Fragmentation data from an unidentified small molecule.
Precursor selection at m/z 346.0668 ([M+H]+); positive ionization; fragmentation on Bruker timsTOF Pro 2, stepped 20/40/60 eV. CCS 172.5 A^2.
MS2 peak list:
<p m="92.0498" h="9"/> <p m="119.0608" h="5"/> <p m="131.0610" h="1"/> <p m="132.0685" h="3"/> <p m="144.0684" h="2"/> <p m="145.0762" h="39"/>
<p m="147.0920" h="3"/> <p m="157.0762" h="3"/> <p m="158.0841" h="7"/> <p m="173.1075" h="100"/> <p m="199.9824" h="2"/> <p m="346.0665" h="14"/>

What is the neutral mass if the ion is [M+H]+? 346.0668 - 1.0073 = 345.0595 Da.
Elemental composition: C15H16BrN5, +1.8 ppm, RDBE 10.
Fragments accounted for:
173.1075 C11H13N2+, loss of C4H4BrN3
158.0841 C10H10N2+, loss of C5H7BrN3
147.0920 C9H11N2+, loss of C6H6BrN3
145.0762 C9H9N2+, loss of C6H8BrN3
119.0608 C7H7N2+, loss of C8H10BrN3
Correct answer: CCn1c(C(C)Nc2ncc(Br)cn2)nc2ccccc21 with formula C15H16BrN5
